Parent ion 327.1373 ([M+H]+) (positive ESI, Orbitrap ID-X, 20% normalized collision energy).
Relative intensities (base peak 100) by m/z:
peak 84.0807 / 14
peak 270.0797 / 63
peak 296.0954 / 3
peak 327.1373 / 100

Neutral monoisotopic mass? 326.1298. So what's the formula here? C18H19ClN4. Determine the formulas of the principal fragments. 270.0797 C15H13ClN3+, 84.0807 C5H10N+. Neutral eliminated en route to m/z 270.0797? C3H7N. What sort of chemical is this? Organoheterocyclic compounds > Benzodiazepines > Dibenzodiazepines. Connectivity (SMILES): c12ccc(Cl)cc1N=C(N1CCN(C)CC1)c1ccccc1N2. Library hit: clozapine.
